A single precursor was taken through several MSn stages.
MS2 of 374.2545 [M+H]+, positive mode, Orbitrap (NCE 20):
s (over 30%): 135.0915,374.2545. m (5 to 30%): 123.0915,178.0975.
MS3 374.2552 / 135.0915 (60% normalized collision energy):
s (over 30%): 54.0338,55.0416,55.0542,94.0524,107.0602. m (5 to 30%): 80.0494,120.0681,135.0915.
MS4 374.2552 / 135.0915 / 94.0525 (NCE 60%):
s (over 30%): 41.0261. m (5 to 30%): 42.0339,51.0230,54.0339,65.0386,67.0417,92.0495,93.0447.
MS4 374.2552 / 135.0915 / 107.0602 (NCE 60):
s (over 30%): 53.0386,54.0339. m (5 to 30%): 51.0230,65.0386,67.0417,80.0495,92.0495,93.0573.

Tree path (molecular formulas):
C20H32N5O2+, minus C12H21N3O2 gives C8H11N2+, minus C3H5 gives C5H6N2+
C20H32N5O2+, minus C12H21N3O2 gives C8H11N2+, minus C2H4 gives C6H7N2+
formula	C20H31N5O2
smiles	CC(=O)N1CCN(C(=O)NCc2cnc3n2CCCC3)CC12CCCCC2
name	1-acetyl-N-({5H,6H,7H,8H-imidazo[1,2-a]pyridin-3-yl}methyl)-1,4-diazaspiro[5.5]undecane-4-carboxamide
